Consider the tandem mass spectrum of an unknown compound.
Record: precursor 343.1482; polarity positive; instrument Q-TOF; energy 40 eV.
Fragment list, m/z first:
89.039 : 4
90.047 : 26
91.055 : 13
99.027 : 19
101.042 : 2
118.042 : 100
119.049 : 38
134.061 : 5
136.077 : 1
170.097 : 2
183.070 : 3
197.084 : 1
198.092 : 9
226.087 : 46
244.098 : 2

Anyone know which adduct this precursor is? [M+H]+
Neutral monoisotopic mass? 342.1402
Which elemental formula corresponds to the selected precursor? C19H23N2O2S+
Can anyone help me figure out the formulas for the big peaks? 226.087 C14H12NO2+; 119.049 C8H7O+; 118.042 C8H6O+
What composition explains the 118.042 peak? C8H6O+
The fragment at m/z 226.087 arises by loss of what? C5H11NS
Hallmark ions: 91.055 = benzyl/tropylium
Suggest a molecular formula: C19H22N2O2S
IHD? 10
Contained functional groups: amide; thioether; benzene ring; pyridine
Putative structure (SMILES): Cc1ccc(OCc2cccc(C(=O)NC3CCSCC3)c2)cn1
Proper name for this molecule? 3-{[(6-methylpyridin-3-yl)oxy]methyl}-N-(thian-4-yl)benzamide
